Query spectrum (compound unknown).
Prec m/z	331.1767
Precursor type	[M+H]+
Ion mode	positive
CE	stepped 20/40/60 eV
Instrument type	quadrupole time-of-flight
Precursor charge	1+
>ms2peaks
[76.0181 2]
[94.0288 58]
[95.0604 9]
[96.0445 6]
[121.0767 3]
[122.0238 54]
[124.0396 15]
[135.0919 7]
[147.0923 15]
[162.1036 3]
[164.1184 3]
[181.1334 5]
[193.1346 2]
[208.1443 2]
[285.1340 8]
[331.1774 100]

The [M+H]+ assignment implies a neutral mass of 331.1767 - 1.0073 = 330.1694 Da.
Within 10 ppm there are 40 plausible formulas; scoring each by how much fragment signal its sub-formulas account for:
C17H22N4O3 +0.7 ppm, 100%
C12H23ClN8O +3.3 ppm, 100%
C11H23N8O2P +3.8 ppm, 100%
C10H19FN10O2 +5.4 ppm, 100%
Result: C17H22N4O3 (+0.7 ppm, RDBE 9). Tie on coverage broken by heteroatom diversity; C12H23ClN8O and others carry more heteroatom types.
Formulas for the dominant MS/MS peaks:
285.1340 C15H17N4O2+, loss of ethanol (C2H6O)
181.1334 C10H17N2O+, loss of C7H6N2O2
147.0923 C9H11N2+, loss of C8H12N2O3
135.0919 C8H11N2+, loss of C9H12N2O3
124.0396 C6H6NO2+, loss of C11H17N3O
122.0238 C6H4NO2+, loss of C11H19N3O
96.0445 C5H6NO+, loss of C12H17N3O2
95.0604 C5H7N2+, loss of C12H16N2O3
94.0288 C5H4NO+, loss of C12H19N3O2
Verdict: 5-[(3S,4R)-3-(ethoxymethyl)-4-(1-methyl-1H-pyrazol-4-yl)pyrrolidine-1-carbonyl]pyridin-3-ol, formula C17H22N4O3, SMILES CCOCC1CN(C(=O)c2cncc(O)c2)CC1c1cnn(C)c1.
